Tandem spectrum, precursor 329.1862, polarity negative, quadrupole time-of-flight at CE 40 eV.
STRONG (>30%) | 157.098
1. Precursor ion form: [M-H]-
2. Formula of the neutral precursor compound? C19H26N2O3
3. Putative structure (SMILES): CC1(NCC(=O)O)CCN(C(=O)Cc2ccc3c(c2)CCCC3)C1
